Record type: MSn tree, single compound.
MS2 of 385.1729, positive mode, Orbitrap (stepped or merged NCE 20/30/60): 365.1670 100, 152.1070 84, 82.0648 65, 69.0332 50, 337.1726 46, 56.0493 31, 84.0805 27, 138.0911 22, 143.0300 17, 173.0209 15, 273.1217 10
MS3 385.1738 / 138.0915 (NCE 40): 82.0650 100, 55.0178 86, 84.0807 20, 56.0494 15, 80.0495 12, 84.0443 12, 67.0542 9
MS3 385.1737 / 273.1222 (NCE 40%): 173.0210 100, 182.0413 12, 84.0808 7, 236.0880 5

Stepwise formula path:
C19H24F3N2O3+, minus C11H12F3NO2 gives C8H12NO+
C19H24F3N2O3+, minus C4H7F3 gives C15H17N2O3+
Precursor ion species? [M+H]+
Assigned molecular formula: C19H23F3N2O3
Top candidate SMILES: c1ccc(C(F)(F)F)c(OC(C)C(=O)N2CCC(NC(=O)C3CC3)CC2)c1
